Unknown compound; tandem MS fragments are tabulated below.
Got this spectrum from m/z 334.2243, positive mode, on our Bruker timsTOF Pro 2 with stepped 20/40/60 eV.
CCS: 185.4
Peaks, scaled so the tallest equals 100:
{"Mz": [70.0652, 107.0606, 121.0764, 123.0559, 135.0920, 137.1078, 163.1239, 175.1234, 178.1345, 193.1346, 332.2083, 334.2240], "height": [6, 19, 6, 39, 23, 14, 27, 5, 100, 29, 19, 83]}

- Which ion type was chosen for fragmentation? [M+H]+
- Precursor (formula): C17H28N5O2+
- Ion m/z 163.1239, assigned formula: C10H15N2+
- Identify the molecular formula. C17H27N5O2
- Please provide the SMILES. c1cc(C2CCN(CC(=O)N3CCCC(C(N)=O)C3)CC2)n(C)n1
